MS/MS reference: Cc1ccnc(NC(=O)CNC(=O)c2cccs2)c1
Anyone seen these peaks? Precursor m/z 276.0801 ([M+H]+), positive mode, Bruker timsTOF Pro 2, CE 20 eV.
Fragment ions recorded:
# > 30 %
109.0766 [C6H9N2+]
# 5–30 %
110.9904 [C5H3OS+], 140.0169 [C6H6NOS+], 168.0120 [C7H6NO2S+], 258.0700 [C13H12N3OS+], 276.0802 [C13H14N3O2S+]
# ≤ 5 %
149.0709 [C8H9N2O+]
